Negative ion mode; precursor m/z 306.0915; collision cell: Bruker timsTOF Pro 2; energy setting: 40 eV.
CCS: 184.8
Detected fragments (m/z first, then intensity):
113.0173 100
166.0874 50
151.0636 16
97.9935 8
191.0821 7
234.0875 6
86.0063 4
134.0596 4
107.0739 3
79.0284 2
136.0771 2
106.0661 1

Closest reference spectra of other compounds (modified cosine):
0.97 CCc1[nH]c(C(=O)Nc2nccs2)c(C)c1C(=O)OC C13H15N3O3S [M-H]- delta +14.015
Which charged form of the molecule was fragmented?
[M-H]-
What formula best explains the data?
C14H17N3O3S
Assign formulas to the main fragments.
191.0821 C10H11N2O2-, 166.0874 C9H12NO2-, 151.0636 C8H9NO2-, 134.0596 C8H8NO-, 113.0173 C4H5N2S-, 107.0739 C7H9N-, 86.0063 C3H4NS-
Sum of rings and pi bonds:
8
Write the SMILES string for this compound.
CCc1[nH]c(C(=O)Nc2ncc(C)s2)c(C)c1C(=O)OC
